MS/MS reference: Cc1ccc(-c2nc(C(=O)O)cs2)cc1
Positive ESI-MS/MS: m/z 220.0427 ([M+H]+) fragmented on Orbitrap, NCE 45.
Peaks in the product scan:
mz: 56.979; y: 33
mz: 84.974; y: 6
mz: 130.065; y: 52
mz: 142.065; y: 6
mz: 147.026; y: 14
mz: 159.014; y: 15
mz: 174.037; y: 100
mz: 220.043; y: 56
